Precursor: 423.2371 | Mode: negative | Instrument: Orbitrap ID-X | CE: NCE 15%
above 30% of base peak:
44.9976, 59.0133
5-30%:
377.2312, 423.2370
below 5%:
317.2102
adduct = [M+HCOO]-
formula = C22H34O5
fragments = 377.2312 C22H33O5-; 59.0133 C2H3O2-; 44.9976 CHO2-
diagnostic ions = 59.0133 = acetate or sugar cross-ring ion
class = Terpene lactones
np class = Terpenoids / Diterpenoids
smiles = CC1(C)CCCC2(C)C1C(OC(C)=O)CC(C)C2(O)CCC1=CC(=O)OC1
name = vitexilactone
